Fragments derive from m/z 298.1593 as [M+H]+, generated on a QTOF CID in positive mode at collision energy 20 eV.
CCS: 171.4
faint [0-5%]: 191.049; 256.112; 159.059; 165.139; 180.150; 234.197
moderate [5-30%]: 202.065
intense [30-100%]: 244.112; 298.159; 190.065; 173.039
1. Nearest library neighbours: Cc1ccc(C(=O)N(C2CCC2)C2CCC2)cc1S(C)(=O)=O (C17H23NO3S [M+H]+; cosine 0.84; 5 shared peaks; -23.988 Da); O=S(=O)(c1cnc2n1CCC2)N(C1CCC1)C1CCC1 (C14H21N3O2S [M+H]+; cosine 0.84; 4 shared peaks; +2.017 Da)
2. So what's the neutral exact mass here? 297.1511
3. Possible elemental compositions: C12H28NO3PS (-2.4 ppm), C13H28ClNO2S (-3.0 ppm), C14H23N3O2S (+3.1 ppm); 21 CHNOPSFCl formulas within 10 ppm
4. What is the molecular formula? C14H23N3O2S
5. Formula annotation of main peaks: 244.112 C10H18N3O2S+; 202.065 C7H12N3O2S+
6. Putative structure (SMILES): CC(C)c1nc(S(=O)(=O)N(CC2CC2)CC2CC2)c[nH]1
